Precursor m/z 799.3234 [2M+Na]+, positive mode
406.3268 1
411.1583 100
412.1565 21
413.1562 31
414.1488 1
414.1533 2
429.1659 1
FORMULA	C20H25ClN4O2
INSTRUMENT	Bruker timsTOF Pro 2
COLLISION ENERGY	40 eV
CCS	286.4
